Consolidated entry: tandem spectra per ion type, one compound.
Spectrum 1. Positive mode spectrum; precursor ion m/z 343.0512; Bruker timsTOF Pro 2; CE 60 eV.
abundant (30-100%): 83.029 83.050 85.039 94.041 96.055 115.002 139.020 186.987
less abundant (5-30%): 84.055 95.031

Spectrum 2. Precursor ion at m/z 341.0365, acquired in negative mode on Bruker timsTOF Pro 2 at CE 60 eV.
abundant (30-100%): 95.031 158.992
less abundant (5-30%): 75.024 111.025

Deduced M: 342.0439 from 343.0512 as [M+H]+, 342.0438 from 341.0365 as [M-H]-.
Give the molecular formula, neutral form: C12H11FN4O5S. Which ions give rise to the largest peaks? from the [M-H]- precursor, 158.992 C6H4FO2S-; 111.025 C6H4FO-; 95.031 C6H4F-; 75.024 C6H3-. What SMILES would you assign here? NC(=O)Cn1cc(NS(=O)(=O)c2cc(F)cc(C(=O)O)c2)cn1. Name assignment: 3-{[1-(carbamoylmethyl)-1H-pyrazol-4-yl]sulfamoyl}-5-fluorobenzoic acid.
